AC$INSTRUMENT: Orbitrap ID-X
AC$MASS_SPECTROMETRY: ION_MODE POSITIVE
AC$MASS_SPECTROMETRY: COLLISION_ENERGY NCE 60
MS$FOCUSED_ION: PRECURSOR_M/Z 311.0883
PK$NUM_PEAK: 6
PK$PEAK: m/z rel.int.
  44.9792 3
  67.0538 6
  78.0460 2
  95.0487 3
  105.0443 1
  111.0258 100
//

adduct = [M+H]+
formula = C14H18N2O2S2
precursor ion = C14H19N2O2S2+
fragments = 111.0258 C6H7S+
smiles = c1(CNCCc2ccc(S(N)(=O)=O)cc2)sccc1C
